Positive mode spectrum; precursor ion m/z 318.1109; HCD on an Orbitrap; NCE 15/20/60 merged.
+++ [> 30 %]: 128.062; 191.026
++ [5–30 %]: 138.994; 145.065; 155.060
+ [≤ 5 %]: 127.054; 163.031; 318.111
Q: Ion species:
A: [M+H]+
Q: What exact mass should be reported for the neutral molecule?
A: 317.1043
Q: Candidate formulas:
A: C13H20FN3OS2 (+1.4 ppm), C14H16N5O2P (-1.7 ppm), C15H16ClN5O (-2.3 ppm), C13H20NO6P (+2.5 ppm), C12H22ClF2NO2S (+2.6 ppm); 31 CHNOPSFCl formulas within 5 ppm
Q: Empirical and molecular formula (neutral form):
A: C15H16ClN5O
Q: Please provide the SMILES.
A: n1nc(NCc2ccc(-c3ccccc3Cl)o2)n(CCC)n1
Q: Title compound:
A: N-{[5-(2-chlorophenyl)furan-2-yl]methyl}-1-propyl-1H-tetrazol-5-amine
